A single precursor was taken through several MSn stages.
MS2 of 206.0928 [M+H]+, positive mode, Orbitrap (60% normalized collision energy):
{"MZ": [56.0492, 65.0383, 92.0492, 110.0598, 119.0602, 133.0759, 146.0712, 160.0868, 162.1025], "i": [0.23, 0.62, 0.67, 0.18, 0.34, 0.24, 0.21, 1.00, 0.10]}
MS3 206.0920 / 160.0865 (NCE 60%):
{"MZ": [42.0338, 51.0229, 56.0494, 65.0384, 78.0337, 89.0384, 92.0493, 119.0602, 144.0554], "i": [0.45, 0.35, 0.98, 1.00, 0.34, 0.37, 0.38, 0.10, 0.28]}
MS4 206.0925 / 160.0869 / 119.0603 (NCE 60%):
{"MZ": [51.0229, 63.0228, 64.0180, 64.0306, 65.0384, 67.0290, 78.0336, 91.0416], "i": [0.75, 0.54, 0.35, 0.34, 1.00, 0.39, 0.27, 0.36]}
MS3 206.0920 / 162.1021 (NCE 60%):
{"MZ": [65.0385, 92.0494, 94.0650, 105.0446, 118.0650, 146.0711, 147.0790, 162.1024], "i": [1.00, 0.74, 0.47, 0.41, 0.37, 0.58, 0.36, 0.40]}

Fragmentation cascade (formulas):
C10H12N3O2+, minus CH2O2 gives C9H10N3+, minus C2H3N gives C7H7N2+
C10H12N3O2+, minus CO2 gives C9H12N3+
Q: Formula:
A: C10H11N3O2
Q: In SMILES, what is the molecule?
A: c12cc(C(=O)O)c(C)nc1n(C)nc2C
